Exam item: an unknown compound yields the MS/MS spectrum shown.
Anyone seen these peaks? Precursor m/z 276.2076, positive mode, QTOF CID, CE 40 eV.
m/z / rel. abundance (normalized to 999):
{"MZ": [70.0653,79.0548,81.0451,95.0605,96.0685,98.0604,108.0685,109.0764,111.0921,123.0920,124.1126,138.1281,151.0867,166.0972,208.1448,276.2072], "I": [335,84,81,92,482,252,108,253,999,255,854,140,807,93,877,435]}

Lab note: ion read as [M+H]+, so M = 276.2076 - 1.0073 = 275.2003 Da.
Accurate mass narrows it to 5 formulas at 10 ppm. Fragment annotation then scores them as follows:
C16H25N3O +2.0 ppm, 100%
C13H26FN3O2 -2.1 ppm, 54%
C14H30NO2P -4.0 ppm, 29%
C15H30ClNO -4.6 ppm, 6%
C9H22FN9 +7.6 ppm, 64%
The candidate C16H25N3O wins on explained fragment intensity; error +2.0 ppm, RDBE 6.
Fragment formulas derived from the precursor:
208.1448 C11H18N3O+, loss of C5H8
151.0867 C8H11N2O+, loss of C8H15N
124.1126 C8H14N+, loss of C8H12N2O
111.0921 C6H11N2+, loss of C10H15NO
96.0685 C5H8N2+, loss of C11H18NO
Each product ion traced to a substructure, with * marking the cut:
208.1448 *N(C(=O)Cn1ccnc1C(C)C)C1CC1
151.0867 *C(=O)Cn1ccnc1C(C)C
124.1126 *N(C1CCCC1)C1CC1
111.0921 *n1ccnc1C(C)C
Best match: CC(C)c1nccn1CC(=O)N(C1CCCC1)C1CC1 [C16H25N3O]
